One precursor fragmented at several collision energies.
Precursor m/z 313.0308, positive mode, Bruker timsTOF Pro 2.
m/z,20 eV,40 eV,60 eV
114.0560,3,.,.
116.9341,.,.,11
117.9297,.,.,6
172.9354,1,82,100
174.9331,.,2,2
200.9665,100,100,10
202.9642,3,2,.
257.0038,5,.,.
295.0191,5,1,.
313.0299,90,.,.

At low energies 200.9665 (C6H6BrN2O+) dominates the spectrum; 172.9354 (C4H2BrN2O+) does so at high energies.
adduct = [M+H]+
fragments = 200.9665 C6H6BrN2O+, 172.9354 C4H2BrN2O+
formula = C11H13BrN4O2
smiles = CCc1cnc(NC(=O)c2nn(CC)cc2Br)o1
